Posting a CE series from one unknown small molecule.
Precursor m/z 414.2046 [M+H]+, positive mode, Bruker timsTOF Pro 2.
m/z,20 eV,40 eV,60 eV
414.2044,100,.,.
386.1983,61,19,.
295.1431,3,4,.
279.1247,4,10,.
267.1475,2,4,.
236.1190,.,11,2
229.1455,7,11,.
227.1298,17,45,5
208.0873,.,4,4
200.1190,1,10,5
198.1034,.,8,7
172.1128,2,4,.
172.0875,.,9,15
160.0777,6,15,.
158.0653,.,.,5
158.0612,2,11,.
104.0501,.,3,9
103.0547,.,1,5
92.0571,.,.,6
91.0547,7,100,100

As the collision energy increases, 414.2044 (C23H24N7O+) gives way to 91.0547 (C7H7+) as the dominant ion.
fragments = 229.1455 C13H17N4+; 227.1298 C13H15N4+; 172.0875 C10H10N3+; 91.0547 C7H7+
formula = C23H23N7O
smiles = O=C(c1cn(Cc2ccccc2)nn1)N1CCCC(c2n[nH]c(-c3ccccc3)n2)C1
